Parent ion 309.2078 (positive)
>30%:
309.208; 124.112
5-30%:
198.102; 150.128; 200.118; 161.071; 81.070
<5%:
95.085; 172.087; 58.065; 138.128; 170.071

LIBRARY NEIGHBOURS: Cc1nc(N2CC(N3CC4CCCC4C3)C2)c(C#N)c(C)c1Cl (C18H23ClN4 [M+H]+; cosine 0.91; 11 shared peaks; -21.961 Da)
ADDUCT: [M+H]+
CANDIDATE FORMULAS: C16H33FS2 (-0.8 ppm), C19H24N4 (+1.4 ppm), C15H29FO5 (+2.0 ppm), C11H28N6O2S (+3.5 ppm); 7 CHNOPSFCl formulas within 5 ppm
FORMULA: C19H24N4
FRAGMENTS: 200.118 C12H14N3+, 198.102 C12H12N3+, 172.087 C10H10N3+, 150.128 C10H16N+, 124.112 C8H14N+, 95.085 C7H11+, 81.070 C6H9+, 58.065 C3H8N+
SMILES: N#Cc1cc2c(nc1N1CC(N3CC4CCCC4C3)C1)CCC2
INSTRUMENT: Orbitrap ID-X
COLLISION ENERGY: NCE 20/45/60 merged
